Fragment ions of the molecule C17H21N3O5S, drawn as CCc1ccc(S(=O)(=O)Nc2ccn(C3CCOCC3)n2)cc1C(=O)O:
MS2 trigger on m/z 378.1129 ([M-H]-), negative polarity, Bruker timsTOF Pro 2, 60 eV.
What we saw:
above 30% of base peak	81.0327; 166.0986 [C8H12N3O-]; 169.0321 [C8H9O2S-]
5-30%	82.0402 [C3H4N3-]; 103.0544 [C8H7-]; 105.0704 [C8H9-]; 136.0883 [C7H10N3-]; 167.0164 [C8H7O2S-]; 184.0443 [C8H10NO2S-]
below 5%	63.9615 [O2S-]; 119.0506 [C8H7O-]; 120.0820 [C8H10N-]; 139.9929 [C4H2N3OS-]
